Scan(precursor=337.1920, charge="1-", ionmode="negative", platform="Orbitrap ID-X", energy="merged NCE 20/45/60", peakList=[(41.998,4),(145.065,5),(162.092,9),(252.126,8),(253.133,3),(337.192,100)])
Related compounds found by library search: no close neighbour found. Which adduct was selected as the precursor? [M-H]-. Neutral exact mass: 338.1994. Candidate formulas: C21H26N2O2 (-0.4 ppm), C13H28ClFN6O (-1.3 ppm), C16H29F3N2S (-3.2 ppm); 13 CHNOPSFCl formulas within 5 ppm. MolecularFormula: C21H26N2O2. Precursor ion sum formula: C21H25N2O2-. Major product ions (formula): 252.126 C16H16N2O-; 162.092 C10H12NO-; 145.065 C10H9O-; 41.998 CNO-. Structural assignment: N(C(=O)CCc1ccccc1C)C(c1cccnc1)C1CCOCC1.
